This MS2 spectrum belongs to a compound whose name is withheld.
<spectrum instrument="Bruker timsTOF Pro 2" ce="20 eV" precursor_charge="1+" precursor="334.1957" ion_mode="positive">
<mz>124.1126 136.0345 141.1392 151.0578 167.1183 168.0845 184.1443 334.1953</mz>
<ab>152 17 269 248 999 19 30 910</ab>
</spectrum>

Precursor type [M+H]+; M(neutral) = 334.1957 - 1.0073 = 333.1884 Da.
How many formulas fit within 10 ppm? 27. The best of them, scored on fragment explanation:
C15H28FN3O2S -0.6 ppm, 100%
C18H27N3OS +2.8 ppm, 100%
C10H23N9O4 +3.4 ppm, 100%
C15H25F2N3O3 +6.1 ppm, 100%
C11H24FN9S +7.5 ppm, 100%
Coverage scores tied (C18H27N3OS, C10H23N9O4); formula set to C18H27N3OS (+2.8 ppm, RDBE 7).
Consistent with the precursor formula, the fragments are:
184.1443 C9H18N3O+, loss of C9H10S
167.1183 C9H15N2O+, loss of C9H13NS
151.0578 C9H11S+, loss of C9H17N3O
141.1392 C8H17N2+, loss of C10H11NOS
124.1126 C8H14N+, loss of C10H14N2OS
Substructure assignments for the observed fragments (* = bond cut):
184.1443 *NC(=O)NC1CCN(CC=C)CC1
167.1183 *C(=O)NC1CCN(CC=C)CC1
151.0578 *C(C)c1ccccc1SC
141.1392 *NC1CCN(CC=C)CC1
With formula C18H27N3OS, the structure that explains the spectrum is C=CCN1CCC(NC(=O)NC(C)c2ccccc2SC)CC1.
